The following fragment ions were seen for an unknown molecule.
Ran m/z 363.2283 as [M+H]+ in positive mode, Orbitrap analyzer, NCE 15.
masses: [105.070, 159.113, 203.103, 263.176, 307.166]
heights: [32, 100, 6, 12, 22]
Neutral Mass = 362.2206
Precursor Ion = C20H31N2O4+
Fragments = 307.166 C16H23N2O4+, 263.176 C15H23N2O2+, 203.103 C8H15N2O4+, 159.113 C7H15N2O2+, 105.070 C8H9+
Neutral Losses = C4H8 (butene) to 307.166; C5H8O2 (a Boc group, as isobutene + CO2) to 263.176
Formula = C20H30N2O4
Rdbe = 7
Groups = ester, secondary amine, carbamate, benzene ring, pyrrolidine
Smiles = CCOC(=O)C1CN(C(=O)OC(C)(C)C)CC1NC(C)c1ccccc1
Name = (3R,4S)-4-((R)-1-phenyl-ethylamino)-pyrrolidine-1,3-dicarboxylic acid 1-tert-butyl ester 3-ethyl ester
